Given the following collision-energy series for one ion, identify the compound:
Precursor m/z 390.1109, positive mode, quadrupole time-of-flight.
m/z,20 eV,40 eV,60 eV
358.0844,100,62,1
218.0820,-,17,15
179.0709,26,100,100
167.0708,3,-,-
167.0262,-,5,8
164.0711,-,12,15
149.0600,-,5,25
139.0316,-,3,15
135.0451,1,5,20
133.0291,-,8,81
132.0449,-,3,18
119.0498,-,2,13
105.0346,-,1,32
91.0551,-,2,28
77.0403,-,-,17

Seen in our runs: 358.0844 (C19H17ClNO4+) tops the low-energy scan, 179.0709 (C10H11O3+) tops the high-energy scan.
ADDUCT	[M+H]+
FRAGMENTS	358.0844 C19H17ClNO4+; 218.0820 C12H12NO3+; 179.0709 C10H11O3+; 164.0711 C9H10NO2+; 149.0600 C9H9O2+; 139.0316 C8H8Cl+; 135.0451 C8H7O2+; 133.0291 C8H5O2+
FORMULA	C20H20ClNO5
SMILES	COC(=O)c1cc(CNC(=O)C2COc3ccc(Cl)cc3C2)ccc1OC
